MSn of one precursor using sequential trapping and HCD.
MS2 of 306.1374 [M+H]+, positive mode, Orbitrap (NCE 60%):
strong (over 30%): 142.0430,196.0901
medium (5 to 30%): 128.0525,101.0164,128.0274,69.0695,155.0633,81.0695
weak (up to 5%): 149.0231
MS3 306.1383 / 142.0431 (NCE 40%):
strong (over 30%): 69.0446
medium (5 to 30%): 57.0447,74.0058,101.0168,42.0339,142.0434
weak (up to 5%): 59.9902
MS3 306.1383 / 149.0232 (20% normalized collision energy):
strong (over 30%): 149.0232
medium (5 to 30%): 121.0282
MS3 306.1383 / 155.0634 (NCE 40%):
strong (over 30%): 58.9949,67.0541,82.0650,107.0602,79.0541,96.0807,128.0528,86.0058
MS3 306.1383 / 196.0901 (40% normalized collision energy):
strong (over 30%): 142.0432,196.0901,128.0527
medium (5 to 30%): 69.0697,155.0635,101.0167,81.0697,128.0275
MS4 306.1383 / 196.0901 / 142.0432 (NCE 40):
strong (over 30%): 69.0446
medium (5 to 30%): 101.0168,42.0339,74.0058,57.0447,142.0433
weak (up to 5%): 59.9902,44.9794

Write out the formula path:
C14H20N5OS+, minus C9H12N2O gives C5H8N3S+
C14H20N5OS+, minus C7H9N3O gives C7H11N2S+
C14H20N5OS+, minus C5H6N2O gives C9H14N3S+, minus C4H6 gives C5H8N3S+
FORMULA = C14H19N5OS
SMILES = Cc1cnc(OCC2CCCN(c3nc(C)ns3)C2)nc1
